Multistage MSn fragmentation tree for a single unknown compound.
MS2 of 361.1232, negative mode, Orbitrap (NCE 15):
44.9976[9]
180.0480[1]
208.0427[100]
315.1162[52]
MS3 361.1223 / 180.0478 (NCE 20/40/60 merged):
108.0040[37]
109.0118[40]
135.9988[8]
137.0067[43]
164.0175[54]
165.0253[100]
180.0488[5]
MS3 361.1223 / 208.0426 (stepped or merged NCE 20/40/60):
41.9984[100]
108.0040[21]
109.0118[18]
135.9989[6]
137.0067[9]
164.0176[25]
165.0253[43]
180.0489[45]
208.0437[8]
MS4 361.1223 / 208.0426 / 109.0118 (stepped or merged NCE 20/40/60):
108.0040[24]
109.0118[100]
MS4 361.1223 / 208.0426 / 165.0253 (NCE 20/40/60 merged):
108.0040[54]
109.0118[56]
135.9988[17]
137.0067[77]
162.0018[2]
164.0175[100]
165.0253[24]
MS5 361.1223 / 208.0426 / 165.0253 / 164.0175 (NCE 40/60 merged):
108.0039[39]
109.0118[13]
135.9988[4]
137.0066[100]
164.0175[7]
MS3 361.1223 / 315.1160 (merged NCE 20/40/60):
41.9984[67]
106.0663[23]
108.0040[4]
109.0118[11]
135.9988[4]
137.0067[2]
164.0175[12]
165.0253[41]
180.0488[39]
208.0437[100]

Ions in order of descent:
C18H21N2O4S-, minus C9H11NO3 gives C9H10NOS-
C18H21N2O4S-, minus C8H11NO2 gives C10H10NO2S-, minus C4H5NO2 gives C6H5S-
C18H21N2O4S-, minus C8H11NO2 gives C10H10NO2S-, minus C2H3O gives C8H7NOS-, minus H gives C8H6NOS-
C18H21N2O4S-, minus CH2O2 gives C17H19N2O2S-
Which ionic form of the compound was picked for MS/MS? [M+HCOO]-. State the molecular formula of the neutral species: C17H20N2O2S. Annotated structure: CSc1ccc(C(O)CNC(=O)Nc2ccccc2C)cc1.
